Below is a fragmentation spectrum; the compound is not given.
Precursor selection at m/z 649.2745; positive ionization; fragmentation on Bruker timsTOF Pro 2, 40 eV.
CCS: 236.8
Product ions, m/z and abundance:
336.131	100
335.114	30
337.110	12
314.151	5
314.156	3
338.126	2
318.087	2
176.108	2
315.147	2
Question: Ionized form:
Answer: [2M+Na]+
Question: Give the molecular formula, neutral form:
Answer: C17H19N3O3
Question: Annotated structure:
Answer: COc1ccc(C2CCCN2C(=O)Cn2cccnc2=O)cc1
Question: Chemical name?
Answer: 1-{2-[2-(4-methoxyphenyl)pyrrolidin-1-yl]-2-oxoethyl}-1,2-dihydropyrimidin-2-one
